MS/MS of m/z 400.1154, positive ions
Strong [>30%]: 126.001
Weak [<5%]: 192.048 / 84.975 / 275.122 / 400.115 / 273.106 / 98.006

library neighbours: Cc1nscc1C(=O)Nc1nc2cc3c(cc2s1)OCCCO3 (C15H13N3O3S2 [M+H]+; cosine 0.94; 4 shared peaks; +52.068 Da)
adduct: [M+H]+
candidate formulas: C20H21N3O2S2 (+1.5 ppm), C19H17N3O7 (+3.7 ppm), C16H27ClFNO3S2 (-5.9 ppm), C17H22F5NS2 (-8.2 ppm); 168 CHNOPSFCl formulas within 10 ppm
formula: C20H21N3O2S2
fragments: 192.048 C10H10NOS+; 126.001 C5H4NOS+
groups: amide; methoxy; benzene ring; piperidine; thiazole
smiles: COc1ccccc1-c1csc(C2CCN(C(=O)c3csnc3C)CC2)n1
instrument: Bruker timsTOF Pro 2
collision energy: 40 eV
ccs: 193.8
